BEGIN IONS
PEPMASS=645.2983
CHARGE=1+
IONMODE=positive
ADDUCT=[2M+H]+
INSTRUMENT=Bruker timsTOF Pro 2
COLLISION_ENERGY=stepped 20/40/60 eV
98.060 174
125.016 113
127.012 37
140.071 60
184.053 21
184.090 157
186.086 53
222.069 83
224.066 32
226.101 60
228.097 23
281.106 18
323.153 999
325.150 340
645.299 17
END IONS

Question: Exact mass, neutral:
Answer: 322.1448
Question: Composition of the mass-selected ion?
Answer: C34H47Cl2N4O4+
Question: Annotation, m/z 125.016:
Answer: C7H6Cl+
Question: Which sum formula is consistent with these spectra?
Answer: C17H23ClN2O2
Question: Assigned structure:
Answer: CC(C)N(Cc1cccc(Cl)c1)C(=O)CC1CCCC(=O)N1
Question: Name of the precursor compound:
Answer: N-[(3-chlorophenyl)methyl]-2-(6-oxopiperidin-2-yl)-N-(propan-2-yl)acetamide
